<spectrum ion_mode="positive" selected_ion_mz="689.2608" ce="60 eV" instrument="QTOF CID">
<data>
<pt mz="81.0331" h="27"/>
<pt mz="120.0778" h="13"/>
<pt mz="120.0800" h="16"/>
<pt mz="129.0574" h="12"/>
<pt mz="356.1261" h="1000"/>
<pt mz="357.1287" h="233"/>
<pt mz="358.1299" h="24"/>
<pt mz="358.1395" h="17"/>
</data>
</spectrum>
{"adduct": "[2M+Na]+", "formula": "C21H19NO3", "rdbe": "13", "groups": "amide, benzene ring, furan", "smiles": "c1ccoc1CN(C(=O)C1Cc2ccccc2O1)c1ccc(C)cc1"}
